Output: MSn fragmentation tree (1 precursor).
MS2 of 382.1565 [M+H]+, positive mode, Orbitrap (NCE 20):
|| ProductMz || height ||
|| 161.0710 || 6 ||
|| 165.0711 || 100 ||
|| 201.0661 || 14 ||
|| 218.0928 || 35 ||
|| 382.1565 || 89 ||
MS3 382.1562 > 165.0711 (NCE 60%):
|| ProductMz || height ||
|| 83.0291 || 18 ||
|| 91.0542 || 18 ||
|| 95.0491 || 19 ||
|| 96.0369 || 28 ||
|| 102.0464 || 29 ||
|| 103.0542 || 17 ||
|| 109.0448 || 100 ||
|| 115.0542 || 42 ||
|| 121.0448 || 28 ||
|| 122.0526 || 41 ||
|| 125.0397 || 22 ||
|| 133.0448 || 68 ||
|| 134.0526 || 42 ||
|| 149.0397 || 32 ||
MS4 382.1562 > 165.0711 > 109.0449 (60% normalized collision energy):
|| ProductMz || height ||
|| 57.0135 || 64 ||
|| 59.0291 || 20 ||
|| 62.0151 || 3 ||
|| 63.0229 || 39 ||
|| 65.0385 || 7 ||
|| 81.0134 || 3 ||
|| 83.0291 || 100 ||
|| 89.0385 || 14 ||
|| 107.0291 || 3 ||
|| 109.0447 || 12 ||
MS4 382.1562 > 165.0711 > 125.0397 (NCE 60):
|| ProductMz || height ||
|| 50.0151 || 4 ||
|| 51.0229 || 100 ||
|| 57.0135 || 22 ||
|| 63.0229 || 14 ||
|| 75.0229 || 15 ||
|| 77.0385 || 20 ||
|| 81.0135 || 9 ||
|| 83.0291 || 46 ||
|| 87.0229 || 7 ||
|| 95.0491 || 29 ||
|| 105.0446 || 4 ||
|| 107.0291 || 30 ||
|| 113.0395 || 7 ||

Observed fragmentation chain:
C21H21FN3O3+ -(C11H11N3O2)-> C10H10FO+ -(C3H4O)-> C7H6F+
C21H21FN3O3+ -(C11H11N3O2)-> C10H10FO+ -(C3H4)-> C7H6FO+
{"formula": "C21H20FN3O3", "smiles": "COc1cc2c(cc1F)CCC2NC(=O)Cn1c(C)nc2ccccc2c1=O"}
